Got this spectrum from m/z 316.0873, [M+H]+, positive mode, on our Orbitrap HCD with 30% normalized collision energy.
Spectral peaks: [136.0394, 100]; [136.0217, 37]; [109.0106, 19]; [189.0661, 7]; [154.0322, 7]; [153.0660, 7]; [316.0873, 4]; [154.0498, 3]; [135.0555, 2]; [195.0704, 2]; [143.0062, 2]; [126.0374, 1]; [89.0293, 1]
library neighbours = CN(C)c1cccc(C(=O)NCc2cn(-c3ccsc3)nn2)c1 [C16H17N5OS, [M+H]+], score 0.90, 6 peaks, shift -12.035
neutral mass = 315.0790
candidate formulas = C11H11F6N3O (-1.9 ppm), C19H10FN3O (-2.4 ppm), C14H13N5O2S (+3.3 ppm); 28 CHNOPSFCl formulas within 5 ppm
formula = C14H13N5O2S
precursor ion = C14H14N5O2S+
rdbe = 11
smiles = COc1ncccc1C(=O)NCc1cn(-c2ccsc2)nn1
name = 2-methoxy-N-{[1-(thiophen-3-yl)-1H-1,2,3-triazol-4-yl]methyl}pyridine-3-carboxamide
